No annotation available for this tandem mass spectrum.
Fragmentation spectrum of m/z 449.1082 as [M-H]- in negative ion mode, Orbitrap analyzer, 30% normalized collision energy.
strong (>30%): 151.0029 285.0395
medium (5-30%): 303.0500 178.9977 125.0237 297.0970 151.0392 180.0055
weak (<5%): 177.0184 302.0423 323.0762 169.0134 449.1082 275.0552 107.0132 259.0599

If [M-H]- is correct, the neutral compound is 449.1082 + 1.0073 = 450.1155 Da.
How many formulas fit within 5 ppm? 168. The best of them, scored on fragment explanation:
C15H23FN6O5S2 -0.1 ppm, 100%
C21H21F2N2O5P -0.3 ppm, 100%
C13H17F3N10O3S -0.7 ppm, 100%
C21H22O11 -1.6 ppm, 100%
Candidate C21H22O11 preferred (-1.6 ppm, RDBE 11); candidates such as C15H23FN6O5S2 achieve the same coverage only with more heteroatom kinds.
Assigned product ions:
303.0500 C15H11O7-, loss of an anhydro-deoxyhexose (C6H10O4)
285.0395 C15H9O6-, loss of C6H12O5
178.9977 C8H3O5-, loss of C13H18O6
151.0029 C7H3O4-, loss of C14H18O7
125.0237 C6H5O3-, loss of C15H16O8
Structural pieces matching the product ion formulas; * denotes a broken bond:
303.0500 *OC1C(=O)c2c(O)cc(O)cc2OC1c1ccc(O)c(O)c1
285.0395 *C1C(=O)c2c(O)cc(O)cc2OC1c1ccc(O)c(O)c1
151.0029 *Oc1cc(O)cc(O)c1C(*)=O
125.0237 *Oc1cc(O)cc(O)c1*
Assigned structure CC1OC(OC2C(=O)c3c(O)cc(O)cc3OC2c2ccc(O)c(O)c2)C(O)C(O)C1O; molecular formula C21H22O11.
Name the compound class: Flavonoids / Flavonoid glycosides
